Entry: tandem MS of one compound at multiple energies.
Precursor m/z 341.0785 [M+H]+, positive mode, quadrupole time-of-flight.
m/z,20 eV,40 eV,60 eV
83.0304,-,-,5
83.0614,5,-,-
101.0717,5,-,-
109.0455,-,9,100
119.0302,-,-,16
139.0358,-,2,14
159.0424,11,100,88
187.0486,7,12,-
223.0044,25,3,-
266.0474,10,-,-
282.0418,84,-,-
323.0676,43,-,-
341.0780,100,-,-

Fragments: 323.0676 C12H14F3N2O3S+; 282.0418 C10H11F3NO3S+; 223.0044 C8H6F3O2S+; 159.0424 C8H6F3+; 139.0358 C8H5F2+
Formula: C12H15F3N2O4S
Smiles: CNC(=O)C(CO)NS(=O)(=O)c1ccc(C(F)(F)F)cc1C
